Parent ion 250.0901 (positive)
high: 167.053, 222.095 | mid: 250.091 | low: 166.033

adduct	[M+H-NH3]+
candidate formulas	C11H12F2N6 (+0.8 ppm), C13H18N2O2S (+1.8 ppm), C8H13F3N6O (-3.5 ppm); 20 CHNOPSFCl formulas within 10 ppm
formula	C13H18N2O2S
fragments	222.095 C12H16NOS+; 167.053 C9H11OS+
rdbe	6
groups	amide, thiophene
smiles	CC(C)(C)c1ccc(C(=O)NC2(C(N)=O)CC2)s1
instrument	Bruker timsTOF Pro 2
collision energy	20 eV
ccs	166.1
